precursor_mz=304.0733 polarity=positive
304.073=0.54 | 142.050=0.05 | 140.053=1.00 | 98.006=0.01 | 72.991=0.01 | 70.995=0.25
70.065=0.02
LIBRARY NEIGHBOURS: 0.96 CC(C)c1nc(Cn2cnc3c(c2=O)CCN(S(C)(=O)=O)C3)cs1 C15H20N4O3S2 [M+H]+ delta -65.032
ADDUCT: [M+H]+
FORMULA: C12H12F3N3OS
PRECURSOR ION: C12H13F3N3OS+
FRAGMENTS: 140.053 C7H10NS+
SMILES: c1(C(C)C)nc(Cn2nc(C(F)(F)F)ccc2=O)cs1
INSTRUMENT: Bruker timsTOF Pro 2
COLLISION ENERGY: 20/40/60 eV combined
CCS: 161.8
